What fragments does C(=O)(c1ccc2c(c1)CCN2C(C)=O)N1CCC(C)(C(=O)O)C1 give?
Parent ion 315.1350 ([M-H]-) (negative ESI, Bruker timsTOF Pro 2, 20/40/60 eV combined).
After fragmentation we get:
strong (>30%): 160.0765 [C10H10NO-] 271.1443 [C16H19N2O2-] 315.1345 [C17H19N2O4-]
medium (5-30%): 118.0657 [C8H8N-] 203.0835 [C11H11N2O2-]
CCS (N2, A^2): 191.5
